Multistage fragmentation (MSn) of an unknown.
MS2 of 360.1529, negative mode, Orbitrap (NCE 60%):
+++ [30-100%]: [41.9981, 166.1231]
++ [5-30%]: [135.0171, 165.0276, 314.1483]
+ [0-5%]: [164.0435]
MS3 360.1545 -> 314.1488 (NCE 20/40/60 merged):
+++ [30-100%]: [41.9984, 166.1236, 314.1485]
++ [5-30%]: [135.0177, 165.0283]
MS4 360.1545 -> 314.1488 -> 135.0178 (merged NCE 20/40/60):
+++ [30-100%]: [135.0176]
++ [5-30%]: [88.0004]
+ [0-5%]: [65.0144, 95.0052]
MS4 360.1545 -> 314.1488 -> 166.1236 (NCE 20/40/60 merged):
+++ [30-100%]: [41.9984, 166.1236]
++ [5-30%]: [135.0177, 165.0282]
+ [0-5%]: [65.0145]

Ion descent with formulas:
C16H21F3N3O3- -(CH2O2)-> C15H19F3N3O- -(C11H17NO)-> C4H2F3N2-
C16H21F3N3O3- -(CH2O2)-> C15H19F3N3O- -(C5H3F3N2)-> C10H16NO-
{"adduct": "[M+HCOO]-", "formula": "C15H20F3N3O", "smiles": "O=C(NCc1ncc(C(F)(F)F)[nH]1)C1CC1C1CCCCC1"}
